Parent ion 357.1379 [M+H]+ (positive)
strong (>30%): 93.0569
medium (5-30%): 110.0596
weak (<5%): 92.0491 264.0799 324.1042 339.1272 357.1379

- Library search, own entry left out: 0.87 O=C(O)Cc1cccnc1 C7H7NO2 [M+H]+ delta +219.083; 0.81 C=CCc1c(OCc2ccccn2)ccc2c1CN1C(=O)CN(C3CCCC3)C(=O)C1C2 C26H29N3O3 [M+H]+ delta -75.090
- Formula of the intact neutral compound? C18H20N4O2S
- Which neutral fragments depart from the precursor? H2O (water) to 339.1272
- Groups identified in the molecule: thioether, pyridine, pyrimidine
- Connectivity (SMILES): c1(=O)n(C)c(=O)c2c(SCc3ccccn3)c(CCC)cnc2n1C
- MS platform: Orbitrap ID-X
- CE: NCE 45%
